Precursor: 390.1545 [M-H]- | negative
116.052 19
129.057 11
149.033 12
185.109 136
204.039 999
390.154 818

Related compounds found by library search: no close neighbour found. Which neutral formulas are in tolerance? C19H20F3N5O (-0.6 ppm), C16H33Cl2FNO2P (+2.0 ppm), C10H30N7O3PS2 (+7.3 ppm), C18H30FNO3S2 (-8.5 ppm); 103 CHNOPSFCl formulas within 10 ppm. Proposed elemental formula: C19H20F3N5O. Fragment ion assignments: 204.039 C7H5F3N3O-; 185.109 C12H13N2-. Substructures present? urea, benzene ring, indole, pyrazole, trifluoromethyl. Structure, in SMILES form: Cn1cc(CNC(=O)N2CCCn3c(cc4ccccc43)C2)c(C(F)(F)F)n1. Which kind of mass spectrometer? Bruker timsTOF Pro 2. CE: 20 eV. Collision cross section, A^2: 188.7.
